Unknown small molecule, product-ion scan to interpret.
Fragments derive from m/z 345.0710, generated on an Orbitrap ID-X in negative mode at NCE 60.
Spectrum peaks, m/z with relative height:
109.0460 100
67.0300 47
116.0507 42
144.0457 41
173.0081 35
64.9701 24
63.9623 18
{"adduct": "[M-H]-", "fragments": "173.0081 C7H6FO2S-, 144.0457 C9H6NO-, 116.0507 C8H6N-, 109.0460 C7H6F-, 64.9701 HO2S-, 63.9623 O2S-", "formula": "C17H15FN2O3S", "rdbe": "11", "smiles": "Cc1cc(F)ccc1S(=O)(=O)NCc1cccnc1-c1ccco1"}
